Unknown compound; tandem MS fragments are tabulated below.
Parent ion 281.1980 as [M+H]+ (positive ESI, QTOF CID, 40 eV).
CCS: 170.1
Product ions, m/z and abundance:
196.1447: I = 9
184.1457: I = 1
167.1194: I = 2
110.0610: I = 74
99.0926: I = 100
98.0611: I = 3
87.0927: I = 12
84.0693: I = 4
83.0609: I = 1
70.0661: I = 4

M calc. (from [M+H]+): 281.1980 - 1.0073 = 280.1907 Da
Formula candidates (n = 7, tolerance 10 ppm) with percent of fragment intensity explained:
C11H25FN4O3 -1.2 ppm, 93%
C14H24N4O2 +2.8 ppm, 100%
C12H29N2O3P -3.1 ppm, 63%
The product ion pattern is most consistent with C14H24N4O2 (mass error +2.8 ppm, RDBE 5).
Top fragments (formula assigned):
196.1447 C10H18N3O+, loss of C4H7NO
110.0610 C6H8NO+, loss of C8H17N3O
99.0926 C5H11N2+, loss of C9H14N2O2
87.0927 C4H11N2+, loss of C10H14N2O2
84.0693 C4H8N2+, loss of C10H17N2O2
Candidate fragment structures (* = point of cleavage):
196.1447 *N1CCN(Cc2nc(C)c(C)o2)CC1
110.0610 *Cc1nc(C)c(C)o1
99.0926 *CN1CCN(*)CC1
87.0927 *N1CCN(*)CC1
Best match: 2-amino-1-{4-[(4,5-dimethyl-1,3-oxazol-2-yl)methyl]piperazin-1-yl}-2-methylpropan-1-one (C14H24N4O2), SMILES Cc1nc(CN2CCN(C(=O)C(C)(C)N)CC2)oc1C
